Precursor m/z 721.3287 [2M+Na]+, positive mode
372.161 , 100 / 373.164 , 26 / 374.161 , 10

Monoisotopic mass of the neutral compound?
349.1712
Empirical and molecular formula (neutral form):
C19H27NO3S
Which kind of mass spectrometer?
Bruker timsTOF Pro 2
Energy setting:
20 eV
CCS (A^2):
266.2
